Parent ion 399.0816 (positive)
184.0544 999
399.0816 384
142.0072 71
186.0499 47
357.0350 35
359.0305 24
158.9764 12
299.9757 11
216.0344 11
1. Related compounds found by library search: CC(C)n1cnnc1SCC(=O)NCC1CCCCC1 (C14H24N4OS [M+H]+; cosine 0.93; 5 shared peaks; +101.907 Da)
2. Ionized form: [M+H]+
3. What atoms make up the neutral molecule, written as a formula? C17H20Cl2N4OS
4. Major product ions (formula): 357.0350 C14H15Cl2N4OS+, 184.0544 C7H10N3OS+, 142.0072 C4H4N3OS+
5. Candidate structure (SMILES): CC(C)n1cnnc1SCC(=O)N(Cc1ccc(Cl)c(Cl)c1)C1CC1
6. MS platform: Bruker timsTOF Pro 2
7. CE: 20 eV
8. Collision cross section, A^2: 185.8
